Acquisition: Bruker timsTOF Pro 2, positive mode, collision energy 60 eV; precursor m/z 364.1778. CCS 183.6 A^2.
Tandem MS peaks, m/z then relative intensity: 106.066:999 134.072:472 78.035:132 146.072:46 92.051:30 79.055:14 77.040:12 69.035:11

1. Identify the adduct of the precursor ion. [M+H]+
2. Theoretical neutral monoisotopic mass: 363.1695
3. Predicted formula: C20H21N5O2
4. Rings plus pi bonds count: 13
5. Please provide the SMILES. O=C(CNC(=O)C1CC1)Nc1nc2ccccc2n1CCc1ccccn1
